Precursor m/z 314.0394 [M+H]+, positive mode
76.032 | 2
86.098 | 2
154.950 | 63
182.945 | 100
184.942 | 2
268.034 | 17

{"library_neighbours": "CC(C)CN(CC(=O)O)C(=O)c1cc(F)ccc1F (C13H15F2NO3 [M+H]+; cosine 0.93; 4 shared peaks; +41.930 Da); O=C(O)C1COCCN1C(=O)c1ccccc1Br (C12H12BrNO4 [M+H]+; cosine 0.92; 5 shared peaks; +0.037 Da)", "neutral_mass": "313.0314", "formula": "C13H16BrNO3", "precursor_ion": "C13H17BrNO3+", "fragments": "268.034 C12H15BrNO+, 182.945 C7H4BrO+, 154.950 C6H4Br+", "smiles": "CC(C)CC(NC(=O)c1cccc(Br)c1)C(=O)O", "instrument": "Bruker timsTOF Pro 2", "collision_energy": "stepped 20/40/60 eV", "ccs": "237.4"}
